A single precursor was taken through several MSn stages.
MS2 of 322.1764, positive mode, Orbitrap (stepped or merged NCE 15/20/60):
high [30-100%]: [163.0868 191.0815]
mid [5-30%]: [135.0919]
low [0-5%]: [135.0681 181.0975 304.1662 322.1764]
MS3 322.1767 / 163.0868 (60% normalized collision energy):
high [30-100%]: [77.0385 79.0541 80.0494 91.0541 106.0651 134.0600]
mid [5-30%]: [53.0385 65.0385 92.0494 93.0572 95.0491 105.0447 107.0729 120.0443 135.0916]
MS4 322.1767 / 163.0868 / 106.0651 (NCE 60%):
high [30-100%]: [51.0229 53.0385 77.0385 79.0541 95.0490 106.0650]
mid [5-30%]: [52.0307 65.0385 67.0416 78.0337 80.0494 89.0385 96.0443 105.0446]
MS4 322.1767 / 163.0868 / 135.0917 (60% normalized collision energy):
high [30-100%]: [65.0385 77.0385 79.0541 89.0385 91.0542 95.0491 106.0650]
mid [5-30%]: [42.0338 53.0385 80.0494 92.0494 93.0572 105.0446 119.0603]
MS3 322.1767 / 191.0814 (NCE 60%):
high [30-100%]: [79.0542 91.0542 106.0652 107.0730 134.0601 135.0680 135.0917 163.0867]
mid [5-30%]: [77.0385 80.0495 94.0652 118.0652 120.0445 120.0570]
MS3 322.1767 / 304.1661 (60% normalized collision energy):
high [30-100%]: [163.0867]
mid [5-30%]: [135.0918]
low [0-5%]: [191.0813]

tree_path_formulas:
C16H24N3O4+, minus C7H13NO3 gives C9H11N2O+, minus C2H3NO gives C7H8N+
C16H24N3O4+, minus C7H13NO3 gives C9H11N2O+, minus CO gives C8H11N2+
C16H24N3O4+, minus C6H13NO2 gives C10H11N2O2+
C16H24N3O4+, minus H2O gives C16H22N3O3+
1. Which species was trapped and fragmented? [M+H]+
2. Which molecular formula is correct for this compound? C16H23N3O4
3. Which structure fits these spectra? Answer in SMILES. CCC(C)C(NC(=O)Cn1nc2c(cc1=O)CCCC2)C(=O)O
